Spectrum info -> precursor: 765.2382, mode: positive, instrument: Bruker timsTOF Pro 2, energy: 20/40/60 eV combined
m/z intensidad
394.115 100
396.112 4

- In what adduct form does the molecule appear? [2M+Na]+
- Which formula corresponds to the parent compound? C17H18ClN7O
- Assign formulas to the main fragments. 394.115 C17H18ClN7NaO+
